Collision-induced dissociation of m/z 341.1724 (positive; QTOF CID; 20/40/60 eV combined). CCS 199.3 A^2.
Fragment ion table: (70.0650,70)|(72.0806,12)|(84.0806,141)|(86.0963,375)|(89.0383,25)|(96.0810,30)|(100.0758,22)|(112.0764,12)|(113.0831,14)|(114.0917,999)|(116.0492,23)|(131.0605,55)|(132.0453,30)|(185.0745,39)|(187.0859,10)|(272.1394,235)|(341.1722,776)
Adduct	[M+H]+
Precursor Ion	C17H21N6O2+
Fragments	272.1394 C15H18N3O2+; 131.0605 C8H7N2+; 114.0917 C6H12NO+; 96.0810 C6H10N+; 86.0963 C5H12N+; 84.0806 C5H10N+; 70.0650 C4H8N+
Formula	C17H20N6O2
Groups	tertiary amine, benzene ring, morpholine
Smiles	CC1CN(C)CC(c2nc(-c3ccc(Cn4cncn4)cc3)no2)O1
